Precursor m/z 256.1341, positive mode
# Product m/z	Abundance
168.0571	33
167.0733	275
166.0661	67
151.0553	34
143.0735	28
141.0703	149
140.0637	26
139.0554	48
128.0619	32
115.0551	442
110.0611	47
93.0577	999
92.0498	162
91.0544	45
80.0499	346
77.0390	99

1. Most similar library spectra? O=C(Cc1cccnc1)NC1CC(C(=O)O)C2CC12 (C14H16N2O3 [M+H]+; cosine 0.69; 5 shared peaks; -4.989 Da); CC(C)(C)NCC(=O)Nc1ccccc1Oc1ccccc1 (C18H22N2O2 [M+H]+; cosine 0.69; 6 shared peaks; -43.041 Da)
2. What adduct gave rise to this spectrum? [M+H]+
3. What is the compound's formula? C16H17NO2
4. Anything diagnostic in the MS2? 77.0390 = phenyl
5. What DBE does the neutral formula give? 9
6. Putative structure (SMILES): CCCC(=O)Nc1cccc(Oc2ccccc2)c1
7. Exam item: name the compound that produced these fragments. N-(3-phenoxyphenyl)butanamide
8. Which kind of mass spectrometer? Bruker timsTOF Pro 2
9. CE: 60 eV
10. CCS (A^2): 163.2
